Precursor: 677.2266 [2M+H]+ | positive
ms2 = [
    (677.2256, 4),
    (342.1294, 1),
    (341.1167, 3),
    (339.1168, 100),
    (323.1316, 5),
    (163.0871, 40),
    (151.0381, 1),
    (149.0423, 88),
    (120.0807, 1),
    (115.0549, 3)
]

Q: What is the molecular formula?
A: C19H18N2O2S
Q: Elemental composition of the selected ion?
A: C38H37N4O4S2+
Q: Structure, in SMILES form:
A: O=C1NCCc2ccc(NC(=O)C3SCCc4ccccc43)cc21
Q: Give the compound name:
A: N-(1-oxo-1,2,3,4-tetrahydroisoquinolin-7-yl)-3,4-dihydro-1H-2-benzothiopyran-1-carboxamide
Q: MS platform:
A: Bruker timsTOF Pro 2
Q: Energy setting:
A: 20/40/60 eV combined
Q: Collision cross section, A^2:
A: 252.5
